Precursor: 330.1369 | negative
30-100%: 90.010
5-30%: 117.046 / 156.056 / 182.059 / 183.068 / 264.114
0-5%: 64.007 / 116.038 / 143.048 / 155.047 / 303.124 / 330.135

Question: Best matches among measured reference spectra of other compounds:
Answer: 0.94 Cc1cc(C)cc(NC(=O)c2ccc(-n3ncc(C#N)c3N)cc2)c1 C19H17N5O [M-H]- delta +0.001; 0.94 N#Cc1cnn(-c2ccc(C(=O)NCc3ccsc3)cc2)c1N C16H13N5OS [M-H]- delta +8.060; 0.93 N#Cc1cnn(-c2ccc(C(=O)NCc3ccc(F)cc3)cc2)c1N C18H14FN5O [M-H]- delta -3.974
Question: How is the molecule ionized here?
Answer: [M-H]-
Question: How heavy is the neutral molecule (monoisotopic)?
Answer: 331.1433
Question: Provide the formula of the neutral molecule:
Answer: C19H17N5O
Question: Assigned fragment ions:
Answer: 183.068 C10H7N4-; 156.056 C9H6N3-; 90.010 C4N3-; 64.007 C3N2-
Question: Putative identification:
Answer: 4-(5-amino-4-cyano-1H-pyrazol-1-yl)-N-(4-ethylphenyl)benzamide
Question: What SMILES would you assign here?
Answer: CCc1ccc(NC(=O)c2ccc(-n3ncc(C#N)c3N)cc2)cc1
Question: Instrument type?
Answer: Bruker timsTOF Pro 2
Question: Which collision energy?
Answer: 40 eV
Question: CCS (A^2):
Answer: 188.5
